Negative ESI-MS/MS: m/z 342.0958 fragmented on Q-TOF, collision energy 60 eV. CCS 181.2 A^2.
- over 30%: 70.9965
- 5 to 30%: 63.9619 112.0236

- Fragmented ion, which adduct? [M-H]-
- Neutral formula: C14H21N3O3S2
- What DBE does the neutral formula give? 6
- Tentative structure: Cc1nc(C)c(C(=O)NC2CS(=O)(=O)CC2N2CCCC2)s1
